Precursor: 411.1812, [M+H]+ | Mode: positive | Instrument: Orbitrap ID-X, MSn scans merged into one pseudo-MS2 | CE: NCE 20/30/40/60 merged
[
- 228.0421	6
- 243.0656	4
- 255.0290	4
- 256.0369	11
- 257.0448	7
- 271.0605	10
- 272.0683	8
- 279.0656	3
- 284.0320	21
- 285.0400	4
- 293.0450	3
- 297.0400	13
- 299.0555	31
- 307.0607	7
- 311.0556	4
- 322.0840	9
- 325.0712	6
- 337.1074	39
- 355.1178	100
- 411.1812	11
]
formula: C24H26O6
fragments: 355.1178 C20H19O6+; 337.1074 C20H17O5+; 299.0555 C16H11O6+; 297.0400 C16H9O6+; 284.0320 C15H8O6+
neutral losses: C4H8 (butene) to 355.1178
np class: Shikimates and Phenylpropanoids; Xanthones
smiles: COc1c(O)cc2c(=O)c3c(O)cc(O)c(CC=C(C)C)c3oc2c1CC=C(C)C
name: Cratoxyarborenone E
